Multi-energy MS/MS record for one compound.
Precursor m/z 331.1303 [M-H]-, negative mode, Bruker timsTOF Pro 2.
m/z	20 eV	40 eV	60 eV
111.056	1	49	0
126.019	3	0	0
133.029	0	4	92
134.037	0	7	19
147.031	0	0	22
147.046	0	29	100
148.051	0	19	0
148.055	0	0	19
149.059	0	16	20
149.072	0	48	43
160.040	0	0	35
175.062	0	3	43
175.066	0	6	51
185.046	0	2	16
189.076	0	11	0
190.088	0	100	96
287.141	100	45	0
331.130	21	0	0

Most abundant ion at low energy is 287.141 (C16H19N2O3-); at high energy it is 147.046 (C9H7O2-).
Question: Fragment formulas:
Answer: 287.141 C16H19N2O3-; 190.088 C11H12NO2-; 175.066 C10H9NO2-; 160.040 C9H6NO2-; 149.072 C8H9N2O-; 149.059 C9H9O2-; 148.055 C9H8O2-; 147.046 C9H7O2-
Question: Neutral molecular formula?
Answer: C17H20N2O5
Question: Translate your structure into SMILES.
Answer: COc1ccc(C2CCCN2Cc2nc(C(=O)O)co2)c(OC)c1
